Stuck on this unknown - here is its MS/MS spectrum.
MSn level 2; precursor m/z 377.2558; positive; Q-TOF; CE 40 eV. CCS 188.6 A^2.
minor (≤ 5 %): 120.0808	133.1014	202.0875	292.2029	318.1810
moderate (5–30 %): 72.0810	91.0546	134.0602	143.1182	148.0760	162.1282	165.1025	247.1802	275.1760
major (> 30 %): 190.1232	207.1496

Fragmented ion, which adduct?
[M+H]+
Formula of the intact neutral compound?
C20H32N4O3
Compound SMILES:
CCCNC(=O)NC(C)(C)C(=O)NCc1ccc(C(=O)N(C)C(C)C)cc1
